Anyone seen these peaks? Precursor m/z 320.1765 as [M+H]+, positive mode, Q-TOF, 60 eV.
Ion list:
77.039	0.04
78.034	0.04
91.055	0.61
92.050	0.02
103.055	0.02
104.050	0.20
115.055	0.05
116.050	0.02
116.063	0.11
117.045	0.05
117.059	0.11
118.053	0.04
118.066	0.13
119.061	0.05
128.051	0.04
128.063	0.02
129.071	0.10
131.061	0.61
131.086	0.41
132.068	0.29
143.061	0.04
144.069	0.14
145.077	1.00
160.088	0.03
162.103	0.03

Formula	C20H21N3O
Smiles	O=C(NCCc1c[nH]c2ncccc12)C1CCCc2ccccc21
